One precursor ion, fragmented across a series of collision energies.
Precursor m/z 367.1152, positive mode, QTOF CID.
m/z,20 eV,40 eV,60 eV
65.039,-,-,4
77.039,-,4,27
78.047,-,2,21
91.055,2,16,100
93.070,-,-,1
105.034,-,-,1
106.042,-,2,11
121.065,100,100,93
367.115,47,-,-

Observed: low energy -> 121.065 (C8H9O+) base peak; high energy -> 91.055 (C7H7+) base peak.
ADDUCT	[M+H]+
FRAGMENTS	121.065 C8H9O+, 106.042 C7H6O+, 91.055 C7H7+, 78.047 C6H6+, 77.039 C6H5+
FORMULA	C17H22N2O3S2
SMILES	CCN(CC)S(=O)(=O)c1ccc(SCc2cccc(OC)c2)nc1
